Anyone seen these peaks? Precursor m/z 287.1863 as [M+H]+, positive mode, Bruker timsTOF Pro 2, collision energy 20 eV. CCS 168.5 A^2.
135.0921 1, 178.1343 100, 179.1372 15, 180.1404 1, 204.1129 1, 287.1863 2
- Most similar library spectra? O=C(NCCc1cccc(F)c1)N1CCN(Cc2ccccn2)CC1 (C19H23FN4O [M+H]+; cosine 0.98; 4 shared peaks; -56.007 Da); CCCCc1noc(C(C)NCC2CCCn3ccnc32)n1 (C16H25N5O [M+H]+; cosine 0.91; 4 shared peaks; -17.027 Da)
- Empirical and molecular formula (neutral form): C16H22N4O
- Anyone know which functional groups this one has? tertiary amine; urea; pyridine; piperazine
- Which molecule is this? N-(cyclopent-3-en-1-yl)-4-[(pyridin-2-yl)methyl]piperazine-1-carboxamide
- Tentative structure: O=C(NC1CC=CC1)N1CCN(Cc2ccccn2)CC1
